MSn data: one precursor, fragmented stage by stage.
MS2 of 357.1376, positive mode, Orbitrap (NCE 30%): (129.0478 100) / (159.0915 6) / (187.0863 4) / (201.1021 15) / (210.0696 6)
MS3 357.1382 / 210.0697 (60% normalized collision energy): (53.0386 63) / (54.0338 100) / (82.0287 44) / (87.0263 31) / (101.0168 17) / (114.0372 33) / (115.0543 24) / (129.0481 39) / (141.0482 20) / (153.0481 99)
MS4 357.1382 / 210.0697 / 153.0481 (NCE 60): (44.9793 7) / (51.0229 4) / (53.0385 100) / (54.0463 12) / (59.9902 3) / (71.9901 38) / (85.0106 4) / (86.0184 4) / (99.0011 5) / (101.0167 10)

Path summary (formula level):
C18H21N4O2S+, minus C9H9NO gives C9H12N3OS+, minus C2H3NO gives C7H9N2S+
{"adduct": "[M+H]+", "formula": "C18H20N4O2S", "smiles": "[nH]1cc(CC(NC(C)=O)C(=O)Nc2nc(C)c(C)s2)c2ccccc12"}
